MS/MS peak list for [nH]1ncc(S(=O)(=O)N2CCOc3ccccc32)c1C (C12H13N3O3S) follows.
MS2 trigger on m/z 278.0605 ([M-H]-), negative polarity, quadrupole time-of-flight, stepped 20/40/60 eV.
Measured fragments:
M/Z, Relative intensity
144.000, 999
278.060, 511
80.037, 272
96.032, 75
